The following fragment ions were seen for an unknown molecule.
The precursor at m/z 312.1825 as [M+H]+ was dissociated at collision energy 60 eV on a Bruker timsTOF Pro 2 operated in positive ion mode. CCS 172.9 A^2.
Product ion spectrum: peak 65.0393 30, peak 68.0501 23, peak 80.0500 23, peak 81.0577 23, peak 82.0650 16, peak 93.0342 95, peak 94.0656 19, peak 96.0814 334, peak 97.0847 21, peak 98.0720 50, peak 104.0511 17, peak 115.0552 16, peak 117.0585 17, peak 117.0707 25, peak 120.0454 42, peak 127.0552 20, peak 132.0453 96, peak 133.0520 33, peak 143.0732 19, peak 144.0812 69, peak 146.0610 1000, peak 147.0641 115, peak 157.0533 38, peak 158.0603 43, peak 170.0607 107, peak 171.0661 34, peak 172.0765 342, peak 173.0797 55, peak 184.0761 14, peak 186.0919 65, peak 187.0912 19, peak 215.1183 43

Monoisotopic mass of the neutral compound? 311.1746. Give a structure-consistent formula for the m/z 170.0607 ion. C11H8NO+. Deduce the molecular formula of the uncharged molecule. C17H21N5O. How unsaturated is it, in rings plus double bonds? 10. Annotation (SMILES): Cc1nnc(CN2CCCC(c3nc4ccccc4o3)C2)n1C.
